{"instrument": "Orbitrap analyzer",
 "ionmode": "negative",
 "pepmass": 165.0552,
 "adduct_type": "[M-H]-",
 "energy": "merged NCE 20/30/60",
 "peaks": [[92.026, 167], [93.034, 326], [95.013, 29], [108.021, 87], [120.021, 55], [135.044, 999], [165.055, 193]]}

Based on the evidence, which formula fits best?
C9H10O3
What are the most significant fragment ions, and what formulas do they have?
135.044 C8H7O2-, 120.021 C7H4O2-, 93.034 C6H5O-, 92.026 C6H4O-
Losses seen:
CH2O (formaldehyde) to 135.044
Known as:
3,4'-Dihydroxypropiophenone
Any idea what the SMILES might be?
C(=O)(CCO)c1ccc(O)cc1
